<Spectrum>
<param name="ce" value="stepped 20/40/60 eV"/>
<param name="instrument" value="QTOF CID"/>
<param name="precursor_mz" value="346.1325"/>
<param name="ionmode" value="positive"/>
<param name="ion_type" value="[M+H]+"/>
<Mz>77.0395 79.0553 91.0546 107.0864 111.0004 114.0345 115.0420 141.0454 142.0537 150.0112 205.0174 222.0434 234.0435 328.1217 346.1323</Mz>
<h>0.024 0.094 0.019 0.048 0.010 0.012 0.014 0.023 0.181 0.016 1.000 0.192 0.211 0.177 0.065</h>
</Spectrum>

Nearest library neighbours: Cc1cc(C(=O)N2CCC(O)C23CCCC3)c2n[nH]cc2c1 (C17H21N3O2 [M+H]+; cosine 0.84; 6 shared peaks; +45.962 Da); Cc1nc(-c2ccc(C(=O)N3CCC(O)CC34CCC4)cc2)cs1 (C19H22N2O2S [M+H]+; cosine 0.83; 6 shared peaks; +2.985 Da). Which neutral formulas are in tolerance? C18H20ClN3O2 (+2.4 ppm), C14H18F3N5S (+5.0 ppm), C12H27NO6S2 (-8.0 ppm), C11H25ClN3O5P (+9.2 ppm), C16H19ClF3N3 (+9.5 ppm); 65 CHNOPSFCl formulas within 10 ppm. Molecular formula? C18H20ClN3O2. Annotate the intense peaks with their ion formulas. 328.1217 C18H19ClN3O+; 234.0435 C11H9ClN3O+; 222.0434 C10H9ClN3O+; 205.0174 C10H6ClN2O+; 107.0864 C8H11+; 79.0553 C6H7+. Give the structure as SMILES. O=C(c1ccn(-c2ccc(Cl)cc2)n1)N1CCC(O)C12CCCC2.
